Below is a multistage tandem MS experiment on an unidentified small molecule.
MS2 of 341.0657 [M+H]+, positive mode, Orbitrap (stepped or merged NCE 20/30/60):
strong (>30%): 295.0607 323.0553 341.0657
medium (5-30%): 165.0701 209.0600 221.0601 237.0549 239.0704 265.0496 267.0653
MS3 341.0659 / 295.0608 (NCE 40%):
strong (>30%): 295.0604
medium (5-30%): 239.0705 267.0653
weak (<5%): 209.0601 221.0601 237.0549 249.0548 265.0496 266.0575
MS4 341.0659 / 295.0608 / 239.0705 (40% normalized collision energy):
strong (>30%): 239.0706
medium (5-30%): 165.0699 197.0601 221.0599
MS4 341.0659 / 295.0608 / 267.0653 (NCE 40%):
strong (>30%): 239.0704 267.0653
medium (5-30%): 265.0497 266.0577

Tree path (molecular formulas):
C18H13O7+, minus CH2O2 gives C17H11O5+, minus C2O2 gives C15H11O3+
C18H13O7+, minus CH2O2 gives C17H11O5+, minus CO gives C16H11O4+
{"formula": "C18H12O7", "smiles": "COc1c2c(cc3oc4cccc(O)c4c(=O)c13)OC1OC=CC21O", "name": "Austocystin I"}
